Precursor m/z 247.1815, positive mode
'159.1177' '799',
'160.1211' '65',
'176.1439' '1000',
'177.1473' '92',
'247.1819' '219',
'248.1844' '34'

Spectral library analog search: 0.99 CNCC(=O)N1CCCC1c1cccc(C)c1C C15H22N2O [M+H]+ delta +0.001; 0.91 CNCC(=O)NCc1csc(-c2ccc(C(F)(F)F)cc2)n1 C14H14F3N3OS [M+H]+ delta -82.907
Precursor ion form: [M+H]+
What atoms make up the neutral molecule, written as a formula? C15H22N2O
Candidate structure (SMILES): Cc1ccc(C)c(C2CCCN2C(=O)C(C)N)c1
MS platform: Bruker timsTOF Pro 2
Collision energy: 20 eV
CCS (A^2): 158.4
